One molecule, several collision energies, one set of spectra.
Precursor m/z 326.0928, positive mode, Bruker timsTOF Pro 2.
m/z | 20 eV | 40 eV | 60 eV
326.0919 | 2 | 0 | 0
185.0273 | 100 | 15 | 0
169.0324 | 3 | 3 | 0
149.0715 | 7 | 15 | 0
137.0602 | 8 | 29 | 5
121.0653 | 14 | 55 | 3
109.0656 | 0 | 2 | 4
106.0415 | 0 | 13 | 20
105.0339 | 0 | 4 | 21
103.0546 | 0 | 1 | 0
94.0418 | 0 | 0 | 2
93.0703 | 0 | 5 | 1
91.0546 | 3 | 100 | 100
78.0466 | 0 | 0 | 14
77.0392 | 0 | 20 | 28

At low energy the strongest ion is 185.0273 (C8H9O3S+), but at high energy 91.0546 (C7H7+) outgrows it.
Adduct: [M+H]+
Fragments: 185.0273 C8H9O3S+; 121.0653 C8H9O+; 105.0339 C7H5O+; 91.0546 C7H7+; 78.0466 C6H6+; 77.0392 C6H5+
Formula: C12H15N5O4S
Smiles: n1nc(C(=O)NC)c(NS(=O)(=O)c2ccc(OC)c(C)c2)[nH]1
Name: 5-(4-methoxy-3-methylbenzenesulfonamido)-N-methyl-1H-1,2,3-triazole-4-carboxamide
